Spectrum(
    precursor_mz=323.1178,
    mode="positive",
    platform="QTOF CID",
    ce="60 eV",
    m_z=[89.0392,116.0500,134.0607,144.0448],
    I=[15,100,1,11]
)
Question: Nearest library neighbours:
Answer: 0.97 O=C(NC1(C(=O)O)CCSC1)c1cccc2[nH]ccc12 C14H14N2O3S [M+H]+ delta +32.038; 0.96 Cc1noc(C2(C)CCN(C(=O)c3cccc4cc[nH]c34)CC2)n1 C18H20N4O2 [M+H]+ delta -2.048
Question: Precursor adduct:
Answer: [M+H]+
Question: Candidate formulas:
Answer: C14H18N4O3S (+1.7 ppm), C9H19ClN8OS (+4.4 ppm), C21H19ClO (-6.0 ppm), C7H21ClFN6O3P (+6.2 ppm); 60 CHNOPSFCl formulas within 10 ppm
Question: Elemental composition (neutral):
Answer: C14H18N4O3S
Question: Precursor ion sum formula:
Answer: C14H19N4O3S+
Question: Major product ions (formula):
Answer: 144.0448 C9H6NO+; 116.0500 C8H6N+
Question: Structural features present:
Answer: amide, sulfonamide, benzene ring, indole, piperazine
Question: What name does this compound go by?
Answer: 4-(1H-indole-7-carbonyl)-N-methylpiperazine-1-sulfonamide
Question: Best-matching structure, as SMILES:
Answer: CNS(=O)(=O)N1CCN(C(=O)c2cccc3cc[nH]c23)CC1
